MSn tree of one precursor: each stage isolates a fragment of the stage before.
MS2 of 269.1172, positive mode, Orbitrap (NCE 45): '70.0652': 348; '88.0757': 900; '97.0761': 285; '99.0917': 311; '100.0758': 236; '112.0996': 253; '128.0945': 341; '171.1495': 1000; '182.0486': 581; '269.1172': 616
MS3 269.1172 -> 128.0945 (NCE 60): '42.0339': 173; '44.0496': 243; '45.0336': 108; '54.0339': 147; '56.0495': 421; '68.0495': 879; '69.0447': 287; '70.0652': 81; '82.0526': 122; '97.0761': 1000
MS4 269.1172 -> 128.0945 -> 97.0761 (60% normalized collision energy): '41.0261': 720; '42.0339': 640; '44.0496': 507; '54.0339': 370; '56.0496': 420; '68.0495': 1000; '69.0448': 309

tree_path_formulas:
C9H21N2O5S+ -(C3H9O4S)-> C6H12N2O+ -(CH3O)-> C5H9N2+
{"adduct": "[M+H]+", "formula": "C9H20N2O5S", "smiles": "O=S(=O)(O)CC(O)CN1CCN(CCO)CC1", "name": "HEPPSO"}
